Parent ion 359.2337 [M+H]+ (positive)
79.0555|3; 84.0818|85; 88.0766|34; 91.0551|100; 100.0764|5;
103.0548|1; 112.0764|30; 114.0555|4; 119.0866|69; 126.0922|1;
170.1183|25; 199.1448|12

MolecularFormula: C21H30N2O3. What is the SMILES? CC(C)(CC(=O)N1CCCC(C(=O)N2CCOCC2)C1)c1ccccc1. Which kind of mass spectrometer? Bruker timsTOF Pro 2. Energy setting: 60 eV. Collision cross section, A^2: 183.0.
